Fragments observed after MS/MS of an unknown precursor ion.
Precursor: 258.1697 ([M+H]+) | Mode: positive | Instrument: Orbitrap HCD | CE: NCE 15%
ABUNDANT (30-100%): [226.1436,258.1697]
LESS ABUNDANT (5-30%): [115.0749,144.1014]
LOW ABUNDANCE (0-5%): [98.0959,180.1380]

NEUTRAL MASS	257.1627
PRECURSOR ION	C13H24NO4+
FRAGMENTS	226.1436 C12H20NO3+, 144.1014 C7H14NO2+, 115.0749 C6H11O2+
NEUTRAL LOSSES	CH4O (methanol) to 226.1436
FORMULA	C13H23NO4
RDBE	3
GROUPS	carboxylic acid; amide; methoxy; piperidine
SMILES	COC(C)CCC(=O)N1CCCC(C)(C(=O)O)C1
